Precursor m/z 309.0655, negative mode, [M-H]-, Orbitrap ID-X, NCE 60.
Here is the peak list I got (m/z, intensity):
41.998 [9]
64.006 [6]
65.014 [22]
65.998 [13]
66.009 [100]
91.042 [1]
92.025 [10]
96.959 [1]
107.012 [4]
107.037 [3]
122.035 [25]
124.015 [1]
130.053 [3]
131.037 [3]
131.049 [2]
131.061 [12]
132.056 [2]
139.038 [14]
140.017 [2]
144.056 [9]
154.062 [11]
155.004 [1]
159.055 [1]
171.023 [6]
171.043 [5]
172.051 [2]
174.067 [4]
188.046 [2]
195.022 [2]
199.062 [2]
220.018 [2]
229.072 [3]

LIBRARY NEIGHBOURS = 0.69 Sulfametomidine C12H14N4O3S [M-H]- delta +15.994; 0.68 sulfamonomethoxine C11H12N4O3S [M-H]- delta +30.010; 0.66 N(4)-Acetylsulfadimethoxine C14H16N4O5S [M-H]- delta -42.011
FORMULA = C12H14N4O4S
FRAGMENTS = 171.023 C6H7N2O2S-; 154.062 C6H8N3O2-; 139.038 C5H5N3O2-; 122.035 C5H4N3O-; 92.025 C4H2N3-
CLASS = Benzenesulfonamides
GROUPS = methoxy; aniline nitrogen; sulfonamide; benzene ring; pyrimidine
SMILES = COc1cc(NS(=O)(=O)c2ccc(N)cc2)nc(OC)n1
NAME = sulfadimethoxine
